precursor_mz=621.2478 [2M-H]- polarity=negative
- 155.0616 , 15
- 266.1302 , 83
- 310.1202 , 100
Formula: C17H17N3O3
Fragments: 310.1202 C17H16N3O3-; 266.1302 C16H16N3O-; 155.0616 C10H7N2-
Groups: carboxylic acid, amide, benzene ring, piperidine, pyrimidine
Smiles: O=C(O)C1CCCN(C(=O)c2cnc(-c3ccccc3)nc2)C1
Instrument: Bruker timsTOF Pro 2
Collision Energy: 40 eV
Ccs: 242.5
